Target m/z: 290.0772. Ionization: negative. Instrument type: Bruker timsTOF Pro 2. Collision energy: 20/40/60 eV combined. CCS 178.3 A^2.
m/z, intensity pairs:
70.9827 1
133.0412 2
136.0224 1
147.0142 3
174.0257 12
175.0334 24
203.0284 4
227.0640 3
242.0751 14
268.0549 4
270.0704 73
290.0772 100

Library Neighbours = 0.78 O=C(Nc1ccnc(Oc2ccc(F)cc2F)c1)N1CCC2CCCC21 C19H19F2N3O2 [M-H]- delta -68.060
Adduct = [M-H]-
Formula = C14H14FN3OS
Fragments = 270.0704 C14H12N3OS-; 242.0751 C13H12N3S-; 175.0334 C9H7N2S-
Neutral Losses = FH (hydrogen fluoride) to 270.0704
Groups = amide; secondary amine; benzene ring; pyrrolidine; thiazole
Smiles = s1c(NC(=O)C2CC(F)CN2)cnc1-c1ccccc1
Name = (2R,4S)-4-fluoro-N-(2-phenyl-1,3-thiazol-5-yl)pyrrolidine-2-carboxamide
